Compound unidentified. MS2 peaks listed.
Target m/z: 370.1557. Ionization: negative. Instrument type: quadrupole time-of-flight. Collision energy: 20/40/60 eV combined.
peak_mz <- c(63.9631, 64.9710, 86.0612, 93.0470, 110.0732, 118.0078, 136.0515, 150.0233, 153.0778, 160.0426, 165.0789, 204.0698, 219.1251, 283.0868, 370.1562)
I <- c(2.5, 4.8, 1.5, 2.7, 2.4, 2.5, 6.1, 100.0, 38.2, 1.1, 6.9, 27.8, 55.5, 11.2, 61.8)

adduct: [M-H]-
formula: C15H25N5O4S
smiles: O=C(NCCc1cn[nH]c1)N1CCCC(S(=O)(=O)N2CCOCC2)C1
name: 3-(morpholine-4-sulfonyl)-N-[2-(1H-pyrazol-4-yl)ethyl]piperidine-1-carboxamide
